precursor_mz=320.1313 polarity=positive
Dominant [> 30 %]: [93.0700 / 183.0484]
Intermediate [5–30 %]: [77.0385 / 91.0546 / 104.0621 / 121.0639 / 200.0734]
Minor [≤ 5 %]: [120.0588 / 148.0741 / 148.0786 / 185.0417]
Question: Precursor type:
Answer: [M+H-NH3]+
Question: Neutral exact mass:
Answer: 336.1508
Question: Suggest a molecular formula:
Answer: C17H24N2O3S
Question: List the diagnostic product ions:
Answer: 91.0546 = benzyl/tropylium; 77.0385 = phenyl
Question: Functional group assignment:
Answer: amide, sulfone, primary amine, benzene ring
Question: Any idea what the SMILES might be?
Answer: CS(=O)(=O)c1ccccc1CCNC(=O)C1CC2CC(N)C2C1
Question: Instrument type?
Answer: Bruker timsTOF Pro 2
Question: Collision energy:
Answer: 40 eV
Question: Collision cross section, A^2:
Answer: 168.3
